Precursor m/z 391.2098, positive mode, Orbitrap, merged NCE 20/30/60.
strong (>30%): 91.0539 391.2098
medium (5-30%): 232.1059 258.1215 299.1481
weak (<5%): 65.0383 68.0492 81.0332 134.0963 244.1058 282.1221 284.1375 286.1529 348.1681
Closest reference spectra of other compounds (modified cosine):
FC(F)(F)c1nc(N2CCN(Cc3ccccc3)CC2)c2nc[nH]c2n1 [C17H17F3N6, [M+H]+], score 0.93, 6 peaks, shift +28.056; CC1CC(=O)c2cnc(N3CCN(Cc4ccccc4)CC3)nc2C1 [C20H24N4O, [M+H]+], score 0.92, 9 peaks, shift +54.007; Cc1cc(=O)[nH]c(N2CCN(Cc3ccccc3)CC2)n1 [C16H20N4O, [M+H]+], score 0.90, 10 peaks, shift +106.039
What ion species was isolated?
[M+H]+
Anyone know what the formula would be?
C21H25F3N4
What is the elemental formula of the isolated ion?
C21H26F3N4+
Which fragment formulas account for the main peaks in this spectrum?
299.1481 C14H18F3N4+; 286.1529 C14H19F3N3+; 258.1215 C12H15F3N3+; 232.1059 C10H13F3N3+; 91.0539 C7H7+
Index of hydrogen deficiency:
10
Q: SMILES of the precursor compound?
FC(F)(F)c1nc(N2CCN(Cc3ccccc3)CC2)nc2c1CCCCC2
